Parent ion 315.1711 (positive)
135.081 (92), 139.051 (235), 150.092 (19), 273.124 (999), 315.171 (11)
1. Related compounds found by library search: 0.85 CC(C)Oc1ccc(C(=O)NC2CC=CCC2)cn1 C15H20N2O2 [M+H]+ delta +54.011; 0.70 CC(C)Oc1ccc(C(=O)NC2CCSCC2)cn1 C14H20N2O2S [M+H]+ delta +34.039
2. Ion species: [M+H]+
3. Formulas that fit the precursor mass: C18H22N2O3 (+2.5 ppm), C12H23N6O2P (+5.8 ppm), C13H28FO5P (-6.4 ppm), C13H20F2N6O (-9.0 ppm); 35 CHNOPSFCl formulas within 10 ppm
4. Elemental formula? C18H22N2O3
5. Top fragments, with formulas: 273.124 C15H17N2O3+; 139.051 C6H7N2O2+; 135.081 C9H11O+
6. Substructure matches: amide, methoxy, benzene ring, pyridine
7. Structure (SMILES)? COc1ccc(C(C)NC(=O)c2ccc(OC(C)C)nc2)cc1
8. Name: N-[1-(4-methoxyphenyl)ethyl]-6-(propan-2-yloxy)pyridine-3-carboxamide
9. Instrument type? Bruker timsTOF Pro 2
10. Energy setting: 20 eV
11. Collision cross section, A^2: 188.4
